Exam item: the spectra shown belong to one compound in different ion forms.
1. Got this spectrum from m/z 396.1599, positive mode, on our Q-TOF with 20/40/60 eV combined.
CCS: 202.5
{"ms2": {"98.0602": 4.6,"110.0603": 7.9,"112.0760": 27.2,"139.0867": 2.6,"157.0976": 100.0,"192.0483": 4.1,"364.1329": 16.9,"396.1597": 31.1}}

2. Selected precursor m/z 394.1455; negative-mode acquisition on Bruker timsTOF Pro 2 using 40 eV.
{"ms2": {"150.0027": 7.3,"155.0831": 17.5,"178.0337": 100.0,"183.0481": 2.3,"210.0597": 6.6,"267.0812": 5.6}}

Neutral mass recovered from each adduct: 395.1526 from 396.1599 as [M+H]+; 395.1528 from 394.1455 as [M-H]-.
Question: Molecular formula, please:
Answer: C18H25N3O5S
Question: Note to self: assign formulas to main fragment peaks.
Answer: from the [M-H]- precursor, 267.0812 C12H15N2O3S-, 210.0597 C10H12NO2S-, 178.0337 C9H8NOS-, 155.0831 C7H11N2O2-, 150.0027 C7H4NOS-
Question: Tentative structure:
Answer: COC(=O)c1c(NC(=O)CN2CCC(O)(C(N)=O)CC2)sc2c1CCCC2
